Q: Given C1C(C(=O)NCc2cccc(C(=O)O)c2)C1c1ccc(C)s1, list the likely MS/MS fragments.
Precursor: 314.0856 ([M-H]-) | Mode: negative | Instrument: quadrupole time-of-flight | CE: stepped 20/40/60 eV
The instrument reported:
strong (>30%): 137.0431 [C8H9S-] 270.0964 [C16H16NOS-] 314.0848 [C17H16NO3S-]
medium (5-30%): 96.0024 [C5H4S-] 122.0178 172.0766 [C11H10NO-] 179.0423 [C9H9NOS-] 236.1084
weak (<5%): 135.0240 135.0276 [C8H7S-]
